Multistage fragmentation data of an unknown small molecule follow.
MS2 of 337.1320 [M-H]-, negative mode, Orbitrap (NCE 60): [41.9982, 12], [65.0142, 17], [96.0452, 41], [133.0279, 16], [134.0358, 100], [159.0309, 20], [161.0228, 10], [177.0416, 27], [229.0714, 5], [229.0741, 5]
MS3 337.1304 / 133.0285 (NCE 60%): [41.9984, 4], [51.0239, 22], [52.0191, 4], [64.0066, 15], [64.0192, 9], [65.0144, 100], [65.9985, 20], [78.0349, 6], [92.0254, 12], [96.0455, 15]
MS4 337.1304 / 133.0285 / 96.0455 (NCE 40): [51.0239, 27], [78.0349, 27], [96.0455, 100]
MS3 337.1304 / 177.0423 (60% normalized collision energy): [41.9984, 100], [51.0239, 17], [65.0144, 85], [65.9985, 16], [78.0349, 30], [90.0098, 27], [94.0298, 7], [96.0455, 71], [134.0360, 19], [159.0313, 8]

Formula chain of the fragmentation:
C18H17N4O3-, minus C12H14NO2 gives C6H3N3O-
C18H17N4O3-, minus C11H12O gives C7H5N4O2-
Suggest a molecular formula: C18H18N4O3. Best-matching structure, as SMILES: O=C(NCC1(C(O)c2ccccc2)CC1)c1c[nH]n2c(=O)ccnc12. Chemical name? N-({1-[hydroxy(phenyl)methyl]cyclopropyl}methyl)-7-oxo-4H,7H-pyrazolo[1,5-a]pyrimidine-3-carboxamide.
